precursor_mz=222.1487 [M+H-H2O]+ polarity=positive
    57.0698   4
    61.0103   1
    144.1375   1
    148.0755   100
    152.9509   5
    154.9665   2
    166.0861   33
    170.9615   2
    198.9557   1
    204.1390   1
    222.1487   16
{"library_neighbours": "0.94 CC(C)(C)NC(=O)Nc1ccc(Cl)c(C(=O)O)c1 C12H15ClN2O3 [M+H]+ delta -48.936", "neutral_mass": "239.1521", "formula": "C13H21NO3", "fragments": "166.0861 C9H12NO2+, 148.0755 C9H10NO+, 57.0698 C4H9+", "diagnostic_ions": "57.0698 = butyl cation", "class": "Benzenoids > Benzene and substituted derivatives > Benzyl alcohols", "smiles": "CC(C)(C)NCC(O)c1ccc(O)c(CO)c1", "name": "Salbutamol", "instrument": "Orbitrap ID-X", "collision_energy": "20% (normalized)"}
